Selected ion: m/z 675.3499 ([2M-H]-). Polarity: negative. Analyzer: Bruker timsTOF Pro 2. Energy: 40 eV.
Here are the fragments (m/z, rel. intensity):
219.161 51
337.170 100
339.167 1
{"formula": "C16H26N4O2S", "precursor_ion": "C32H51N8O4S2-", "groups": "sulfonamide; pyrrolidine", "smiles": "C=CCCS(=O)(=O)N1CC(c2nc(C(C)C)n[nH]2)C(C2CC2)C1"}
